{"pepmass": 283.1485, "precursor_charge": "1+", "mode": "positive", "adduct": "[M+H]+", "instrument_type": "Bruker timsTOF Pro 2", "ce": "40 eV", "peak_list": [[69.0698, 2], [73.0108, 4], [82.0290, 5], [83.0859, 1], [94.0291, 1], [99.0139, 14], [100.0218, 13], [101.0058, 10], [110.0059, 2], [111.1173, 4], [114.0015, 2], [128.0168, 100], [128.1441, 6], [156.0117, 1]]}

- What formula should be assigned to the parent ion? C14H23N2O2S+
- Label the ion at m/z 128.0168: C5H6NOS+
- Which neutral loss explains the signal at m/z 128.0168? C9H17NO
- Which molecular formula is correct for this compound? C14H22N2O2S
- Which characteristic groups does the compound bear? amide; thioether
- Library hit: N-(2-cyclohexylethyl)-2-{[(1,2-oxazol-3-yl)methyl]sulfanyl}acetamide
- Structure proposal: O=C(CSCc1ccon1)NCCC1CCCCC1
